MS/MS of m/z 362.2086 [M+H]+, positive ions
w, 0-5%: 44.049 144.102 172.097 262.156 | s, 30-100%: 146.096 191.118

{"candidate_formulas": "C20H23N7 (-0.5 ppm), C10H29FN7O4P (+2.9 ppm), C19H27N3O4 (+3.2 ppm); 18 CHNOPSFCl formulas within 5 ppm", "formula": "C19H27N3O4", "rdbe": "8", "class": "Amino acids, peptides, and analogues", "groups": "amide, lactam, alcohol, benzene ring", "name": "Semagacestat", "smiles": "CC(NC(=O)C(O)C(C)C)C(=O)NC1C(=O)N(C)CCc2ccccc21", "instrument": "Orbitrap ID-X", "collision_energy": "20% (normalized)"}
